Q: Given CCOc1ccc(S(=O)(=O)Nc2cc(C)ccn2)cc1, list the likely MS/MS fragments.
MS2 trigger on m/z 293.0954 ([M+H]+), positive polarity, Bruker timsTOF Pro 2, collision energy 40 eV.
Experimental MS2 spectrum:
* 108.0684:1.00 C6H8N2+
* 199.0874:0.56
* 121.0652:0.54 C8H9O+
* 109.0286:0.40
* 81.0573:0.39
* 77.0386:0.38 C6H5+
* 80.0496:0.36 C5H6N+
* 91.0542:0.33 C7H7+
* 198.0793:0.24
* 107.0605:0.13 C6H7N2+
* 227.1188:0.11
* 137.0605:0.10
* 65.0388:0.09 C5H5+
* 149.0715:0.09
* 170.0844:0.08
* 185.0268:0.07 C8H9O3S+
Ion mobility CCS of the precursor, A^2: 169.0
